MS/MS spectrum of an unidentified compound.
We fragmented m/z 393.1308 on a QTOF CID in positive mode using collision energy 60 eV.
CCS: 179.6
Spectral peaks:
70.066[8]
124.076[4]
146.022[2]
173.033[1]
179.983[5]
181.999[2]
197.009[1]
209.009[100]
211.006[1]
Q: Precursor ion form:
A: [M+H]+
Q: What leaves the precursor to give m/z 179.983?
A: C10H19N3O2
Q: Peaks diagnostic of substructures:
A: 70.066 = pyrrolinium (proline/pyrrolidine immonium)
Q: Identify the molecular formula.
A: C16H20ClF3N4O2
Q: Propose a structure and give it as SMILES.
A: CN(C)C(=O)C1CCCN1C(=O)CCNc1ncc(C(F)(F)F)cc1Cl
